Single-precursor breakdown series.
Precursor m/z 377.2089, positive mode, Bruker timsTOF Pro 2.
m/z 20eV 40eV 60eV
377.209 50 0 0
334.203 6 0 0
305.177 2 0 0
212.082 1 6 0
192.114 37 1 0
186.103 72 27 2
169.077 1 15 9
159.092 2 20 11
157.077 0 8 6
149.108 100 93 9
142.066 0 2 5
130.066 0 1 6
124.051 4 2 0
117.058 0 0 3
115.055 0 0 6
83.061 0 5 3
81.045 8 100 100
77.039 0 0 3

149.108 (C9H13N2+) rules the low-energy spectrum, and 81.045 (C4H5N2+) rules the high-energy one.
1. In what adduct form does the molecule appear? [M+H]+
2. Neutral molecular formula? C21H24N6O
3. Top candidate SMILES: O=C(NCc1ccn(C2CCCC2)n1)N1Cc2cnn(-c3ccccc3)c2C1
